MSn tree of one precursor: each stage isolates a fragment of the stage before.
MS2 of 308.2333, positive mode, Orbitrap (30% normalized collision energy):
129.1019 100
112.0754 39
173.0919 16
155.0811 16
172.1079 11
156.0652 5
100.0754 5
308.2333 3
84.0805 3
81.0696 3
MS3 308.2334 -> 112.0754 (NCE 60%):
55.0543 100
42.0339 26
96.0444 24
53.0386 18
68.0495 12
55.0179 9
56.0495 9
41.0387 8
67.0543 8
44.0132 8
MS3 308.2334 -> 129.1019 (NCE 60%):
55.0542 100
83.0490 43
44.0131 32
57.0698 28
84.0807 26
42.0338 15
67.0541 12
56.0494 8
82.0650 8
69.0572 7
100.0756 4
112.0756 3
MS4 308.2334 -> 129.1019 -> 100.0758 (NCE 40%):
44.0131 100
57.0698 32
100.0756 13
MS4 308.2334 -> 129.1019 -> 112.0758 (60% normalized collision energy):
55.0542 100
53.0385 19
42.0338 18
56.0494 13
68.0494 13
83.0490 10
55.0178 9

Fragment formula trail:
C17H30N3O2+ -(C11H20N2O)-> C6H10NO+
C17H30N3O2+ -(C11H17NO)-> C6H13N2O+ -(CH3N)-> C5H10NO+
C17H30N3O2+ -(C11H17NO)-> C6H13N2O+ -(H3N)-> C6H10NO+
1. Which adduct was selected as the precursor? [M+H]+
2. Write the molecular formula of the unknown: C17H29N3O2
3. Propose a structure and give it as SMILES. CC1CN(C(=O)NC2CCC3CCCCC3C2)CC1C(N)=O
